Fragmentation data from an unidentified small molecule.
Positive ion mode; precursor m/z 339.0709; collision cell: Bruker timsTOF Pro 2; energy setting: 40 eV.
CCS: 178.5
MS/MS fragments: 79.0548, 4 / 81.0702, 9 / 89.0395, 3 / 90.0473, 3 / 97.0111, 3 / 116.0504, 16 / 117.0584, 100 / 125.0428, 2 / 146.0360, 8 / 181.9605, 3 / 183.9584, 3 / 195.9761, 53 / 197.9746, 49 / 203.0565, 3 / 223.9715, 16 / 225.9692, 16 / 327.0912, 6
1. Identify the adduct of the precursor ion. [M+H]+
2. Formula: C15H19BrN2O2
3. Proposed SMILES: CC(O)(CNC(=O)C1(c2cncc(Br)c2)CC1)C1CC1
4. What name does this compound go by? 1-(5-bromopyridin-3-yl)-N-(2-cyclopropyl-2-hydroxypropyl)cyclopropane-1-carboxamide
